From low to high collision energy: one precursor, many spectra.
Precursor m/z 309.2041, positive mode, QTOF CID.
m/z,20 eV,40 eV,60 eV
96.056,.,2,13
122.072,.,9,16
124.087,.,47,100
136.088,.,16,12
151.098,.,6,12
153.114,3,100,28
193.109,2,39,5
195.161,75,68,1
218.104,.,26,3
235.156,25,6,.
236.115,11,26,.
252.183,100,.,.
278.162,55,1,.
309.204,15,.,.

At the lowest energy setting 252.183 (C12H22N5O+) is the base peak; at the highest, 124.087 (C6H10N3+) is.
adduct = [M+H]+
fragments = 278.162 C13H20N5O2+, 252.183 C12H22N5O+, 236.115 C10H14N5O2+, 235.156 C12H19N4O+, 218.104 C10H12N5O+, 195.161 C10H19N4+, 193.109 C9H13N4O+, 153.114 C7H13N4+
formula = C14H24N6O2
smiles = CNC(=O)NCC(=O)N1CCCC(c2nncn2C(C)C)C1
